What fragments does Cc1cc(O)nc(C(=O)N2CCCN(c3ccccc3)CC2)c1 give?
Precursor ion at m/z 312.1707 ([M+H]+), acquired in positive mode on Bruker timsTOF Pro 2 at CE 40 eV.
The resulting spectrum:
219.1137 68 C12H15N2O2+
193.0979 97 C10H13N2O2+
191.0820 208 C10H11N2O2+
179.0817 80 C9H11N2O2+
165.0665 216 C8H9N2O2+
162.0556 150 C9H8NO2+
136.0397 572 C7H6NO2+
135.0564 133 C7H7N2O+
134.0605 116
132.0814 109 C9H10N+
108.0449 999 C6H6NO+
106.0657 75 C7H8N+
Collision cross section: 170.6
